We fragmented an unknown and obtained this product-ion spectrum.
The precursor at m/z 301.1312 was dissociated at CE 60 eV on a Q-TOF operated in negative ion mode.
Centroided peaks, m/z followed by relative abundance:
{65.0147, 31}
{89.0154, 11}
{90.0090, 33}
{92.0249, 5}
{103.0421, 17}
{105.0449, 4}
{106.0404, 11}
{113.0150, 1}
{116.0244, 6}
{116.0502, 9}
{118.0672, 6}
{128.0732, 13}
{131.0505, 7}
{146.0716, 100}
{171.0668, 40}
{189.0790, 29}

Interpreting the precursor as [M-H]- gives M = 301.1312 + 1.0073, i.e. 302.1385 Da.
32 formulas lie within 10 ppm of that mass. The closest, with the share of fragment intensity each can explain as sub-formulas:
C12H19FN4O4 -1.8 ppm, 98%
C15H18N4O3 +1.9 ppm, 100%
C13H23N2O4P -3.5 ppm, 100%
C9H19N8O2P +5.4 ppm, 87%
C13H15FN8 -6.3 ppm, 96%
Tied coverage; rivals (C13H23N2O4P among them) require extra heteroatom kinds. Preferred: C15H18N4O3, +1.9 ppm, RDBE 9.
Annotated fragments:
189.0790 C9H9N4O-, loss of C6H8O2
171.0668 C9H7N4-, loss of C6H10O3
146.0716 C8H8N3-, loss of C7H9NO3
128.0732 C6H10NO2-, loss of C9H7N3O
Candidate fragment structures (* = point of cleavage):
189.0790 *NC(=O)c1cnn2c(C)cc(C)nc12
146.0716 *c1cnn2c(C)cc(C)nc12
128.0732 *NC1CCCC1C(=O)O
The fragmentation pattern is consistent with Cc1cc(C)n2ncc(C(=O)NC3CCCC3C(=O)O)c2n1, formula C15H18N4O3.
